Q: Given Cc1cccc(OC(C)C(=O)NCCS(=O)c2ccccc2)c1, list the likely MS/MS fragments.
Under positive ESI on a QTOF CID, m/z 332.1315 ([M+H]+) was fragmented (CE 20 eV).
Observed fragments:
strong (>30%): 206.118
medium (5-30%): 99.068 135.081
weak (<5%): 332.131
CCS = 180.9
